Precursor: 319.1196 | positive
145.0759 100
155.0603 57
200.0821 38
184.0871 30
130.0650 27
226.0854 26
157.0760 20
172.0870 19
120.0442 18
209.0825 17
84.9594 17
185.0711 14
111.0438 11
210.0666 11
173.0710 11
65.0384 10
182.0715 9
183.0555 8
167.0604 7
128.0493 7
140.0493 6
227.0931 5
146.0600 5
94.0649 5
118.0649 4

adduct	[M+H]+
neutral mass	318.1117
candidate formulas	C11H14N10S (-0.1 ppm), C10H16ClFN8O (+1.1 ppm), C15H15FN4O3 (-1.6 ppm), C14H23Cl2F3 (-1.8 ppm), C18H14N4O2 (+2.0 ppm); 33 CHNOPSFCl formulas within 5 ppm
formula	C18H14N4O2
fragments	209.0825 C12H9N4+, 200.0821 C11H10N3O+, 184.0871 C11H10N3+
class	Organoheterocyclic compounds > Pyrroles > Substituted pyrroles
groups	phenol, aniline nitrogen, benzene ring, pyrimidine
smiles	Nc1cccc(-c2cc3c(Oc4cccc(O)c4)ncnc3[nH]2)c1
instrument	Orbitrap ID-X
collision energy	NCE 60%
